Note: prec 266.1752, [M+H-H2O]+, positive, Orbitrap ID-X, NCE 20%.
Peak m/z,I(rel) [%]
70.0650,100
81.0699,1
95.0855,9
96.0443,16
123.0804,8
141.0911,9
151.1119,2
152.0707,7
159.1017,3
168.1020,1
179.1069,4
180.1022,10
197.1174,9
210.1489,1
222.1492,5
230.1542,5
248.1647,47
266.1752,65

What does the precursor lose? H2O (water) to 248.1647
Determine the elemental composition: C15H25NO4
Which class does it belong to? Organooxygen compounds / Carbonyl compounds
What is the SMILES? CC(C(=O)CCCCC(O)C(C)O)C(=O)N1C=CCC1
